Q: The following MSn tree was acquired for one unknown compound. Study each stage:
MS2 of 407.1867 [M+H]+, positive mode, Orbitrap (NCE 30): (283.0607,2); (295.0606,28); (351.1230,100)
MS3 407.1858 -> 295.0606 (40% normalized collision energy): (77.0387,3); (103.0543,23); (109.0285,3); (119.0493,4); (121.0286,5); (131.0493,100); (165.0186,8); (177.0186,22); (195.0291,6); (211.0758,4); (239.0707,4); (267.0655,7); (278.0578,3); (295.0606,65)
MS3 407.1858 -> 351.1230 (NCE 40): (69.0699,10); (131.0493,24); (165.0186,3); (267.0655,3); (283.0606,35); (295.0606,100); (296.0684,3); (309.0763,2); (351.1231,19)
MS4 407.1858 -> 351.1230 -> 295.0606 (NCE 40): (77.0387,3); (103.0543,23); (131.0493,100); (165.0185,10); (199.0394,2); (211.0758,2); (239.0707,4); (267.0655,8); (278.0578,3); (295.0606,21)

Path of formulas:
C25H27O5+ -(C8H16)-> C17H11O5+
C25H27O5+ -(C4H8)-> C21H19O5+ -(C4H8)-> C17H11O5+
Molecular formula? C25H26O5
What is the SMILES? CC(C)=CCc1cc(-c2coc3c(CC=C(C)C)c(O)cc(O)c3c2=O)ccc1O
Which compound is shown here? isolupalbigenin
Literature-reported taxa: Lupinus luteus, Ulex parviflorus, Ulex airensis, among others
